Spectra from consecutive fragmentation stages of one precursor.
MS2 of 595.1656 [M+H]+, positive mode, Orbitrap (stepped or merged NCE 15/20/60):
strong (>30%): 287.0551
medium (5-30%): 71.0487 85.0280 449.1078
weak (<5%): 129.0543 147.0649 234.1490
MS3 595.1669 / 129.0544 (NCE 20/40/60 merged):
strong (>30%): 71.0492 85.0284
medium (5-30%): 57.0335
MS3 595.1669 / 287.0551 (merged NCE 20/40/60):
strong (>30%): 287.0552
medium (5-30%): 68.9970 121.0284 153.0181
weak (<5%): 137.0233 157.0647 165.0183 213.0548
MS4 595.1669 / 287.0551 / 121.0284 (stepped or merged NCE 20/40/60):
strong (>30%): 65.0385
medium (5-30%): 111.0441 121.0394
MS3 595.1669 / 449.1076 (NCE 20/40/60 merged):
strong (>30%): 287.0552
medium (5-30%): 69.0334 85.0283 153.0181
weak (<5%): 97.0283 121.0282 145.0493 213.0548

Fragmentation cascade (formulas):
C27H31O15+, minus C21H22O12 gives C6H9O3+
C27H31O15+, minus C12H20O9 gives C15H11O6+, minus C8H6O4 gives C7H5O2+
C27H31O15+, minus C6H10O4 gives C21H21O11+
Formula	C27H30O15
Np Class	Shikimates and Phenylpropanoids > Flavonoids
Name	Kaempferol-3-glucorhamnoside
Smiles	c1(O)cc(O)c2c(=O)c(OC3OC(CO)C(O)C(O)C3OC3OC(C)C(O)C(O)C3O)c(-c3ccc(O)cc3)oc2c1
Reported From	Ginkgo biloba, Clitoria ternatea, Allium ursinum, Mallotus metcalfianus and others
